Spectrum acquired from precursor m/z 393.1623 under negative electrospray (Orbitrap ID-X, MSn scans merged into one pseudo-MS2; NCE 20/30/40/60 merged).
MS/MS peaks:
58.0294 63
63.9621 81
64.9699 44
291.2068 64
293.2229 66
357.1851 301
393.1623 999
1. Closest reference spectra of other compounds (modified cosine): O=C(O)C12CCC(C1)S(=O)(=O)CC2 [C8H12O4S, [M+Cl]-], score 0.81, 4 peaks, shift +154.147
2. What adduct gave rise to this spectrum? [M+Cl]-
3. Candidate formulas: C17H30N2O4S (+0.8 ppm), C25H26O2 (-1.1 ppm), C18H26N6S (-3.0 ppm); 25 CHNOPSFCl formulas within 5 ppm
4. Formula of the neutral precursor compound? C17H30N2O4S
5. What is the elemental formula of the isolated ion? C17H30ClN2O4S-
6. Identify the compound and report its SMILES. CC(=O)N1CC2(C1)C(C(=O)NC(C)(C)CC(C)(C)C)CCS2(=O)=O
